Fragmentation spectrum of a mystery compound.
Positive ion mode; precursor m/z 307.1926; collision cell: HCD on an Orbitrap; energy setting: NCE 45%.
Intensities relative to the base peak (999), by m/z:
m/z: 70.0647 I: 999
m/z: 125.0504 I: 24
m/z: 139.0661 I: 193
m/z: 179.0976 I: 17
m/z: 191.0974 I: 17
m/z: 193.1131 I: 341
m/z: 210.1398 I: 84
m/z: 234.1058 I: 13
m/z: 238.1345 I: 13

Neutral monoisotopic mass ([M+H]+): 307.1926 - 1.0073 = 306.1853 Da
Of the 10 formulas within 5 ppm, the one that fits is C16H23FN4O (-0.9 ppm, RDBE 7).
Explained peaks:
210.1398 C11H17FN3+, loss of C5H7NO
193.1131 C11H14FN2+, loss of C5H10N2O
139.0661 C7H8FN2+, loss of C9H16N2O
70.0647 C4H8N+, loss of C12H16FN3O; pyrrolinium (proline/pyrrolidine immonium)
Explained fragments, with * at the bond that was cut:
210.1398 *NCC1CCCN(c2ccc(F)cn2)C1
193.1131 *CC1CCCN(c2ccc(F)cn2)C1
70.0647 *C1CCCN1
These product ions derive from O=C(NCC1CCCN(c2ccc(F)cn2)C1)C1CCCN1, molecular formula C16H23FN4O.
